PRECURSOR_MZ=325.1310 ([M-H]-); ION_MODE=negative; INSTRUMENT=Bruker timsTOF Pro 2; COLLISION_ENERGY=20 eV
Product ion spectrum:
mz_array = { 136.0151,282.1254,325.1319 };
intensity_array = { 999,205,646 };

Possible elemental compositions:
C17H18N4O3 (+1.2 ppm), C13H22F3N2O2P (+3.6 ppm), C12H19ClN8O (+3.8 ppm), C13H26O7S (-5.1 ppm); 46 CHNOPSFCl formulas within 10 ppm
What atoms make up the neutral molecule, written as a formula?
C17H18N4O3
Precursor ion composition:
C17H17N4O3-
Which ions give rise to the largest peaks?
282.1254 C16H16N3O2-; 136.0151 C5H2N3O2-
Predicted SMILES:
CC(C)c1ccc(C(=O)NCCn2cc(C#N)c(=O)[nH]c2=O)cc1
What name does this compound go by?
N-[2-(5-cyano-2,4-dioxo-1,2,3,4-tetrahydropyrimidin-1-yl)ethyl]-4-(propan-2-yl)benzamide
